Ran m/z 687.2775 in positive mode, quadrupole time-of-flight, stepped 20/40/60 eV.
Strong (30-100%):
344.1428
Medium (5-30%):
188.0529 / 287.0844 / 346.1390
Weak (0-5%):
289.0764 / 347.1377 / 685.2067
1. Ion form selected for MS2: [2M+H]+
2. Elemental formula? C18H21N3O2S
3. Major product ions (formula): 344.1428 C18H22N3O2S+, 188.0529 C11H10NS+
4. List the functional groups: amide; lactam; benzene ring; pyrrolidine; thiazole
5. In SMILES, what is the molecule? CCN1CC(C(=O)N2CCCC2c2nc3ccccc3s2)CC1=O
